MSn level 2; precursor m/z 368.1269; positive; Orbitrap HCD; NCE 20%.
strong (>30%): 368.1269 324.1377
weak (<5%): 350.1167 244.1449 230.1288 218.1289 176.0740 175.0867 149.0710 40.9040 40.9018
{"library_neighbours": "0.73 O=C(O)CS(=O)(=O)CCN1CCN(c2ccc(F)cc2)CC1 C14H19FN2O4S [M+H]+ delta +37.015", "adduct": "[M+H]+", "formula": "C16H21N3O5S", "fragments": "324.1377 C15H22N3O3S+, 218.1289 C12H16N3O+", "smiles": "Cc1ccc2oc(N3CCN(CCS(=O)(=O)CC(=O)O)CC3)nc2c1"}
